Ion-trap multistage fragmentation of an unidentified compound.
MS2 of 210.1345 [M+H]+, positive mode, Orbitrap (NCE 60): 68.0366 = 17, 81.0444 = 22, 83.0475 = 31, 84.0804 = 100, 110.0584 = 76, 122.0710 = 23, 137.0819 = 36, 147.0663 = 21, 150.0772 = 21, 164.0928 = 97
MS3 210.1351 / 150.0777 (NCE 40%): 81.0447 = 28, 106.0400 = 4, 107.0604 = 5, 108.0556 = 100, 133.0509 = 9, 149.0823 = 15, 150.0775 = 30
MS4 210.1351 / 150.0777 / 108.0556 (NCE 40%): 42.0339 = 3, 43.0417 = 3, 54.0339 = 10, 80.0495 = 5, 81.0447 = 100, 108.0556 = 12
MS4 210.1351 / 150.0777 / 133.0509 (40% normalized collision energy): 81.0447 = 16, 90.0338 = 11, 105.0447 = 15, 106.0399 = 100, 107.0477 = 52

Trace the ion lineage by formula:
C9H16N5O+, minus C3H8O gives C6H8N5+, minus CH2N2 gives C5H6N3+
C9H16N5O+, minus C3H8O gives C6H8N5+, minus H3N gives C6H5N4+
Best-fit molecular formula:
C9H15N5O
Structure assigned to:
minoxidil
Assigned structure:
N=c1nc(N2CCCCC2)cc(N)n1O
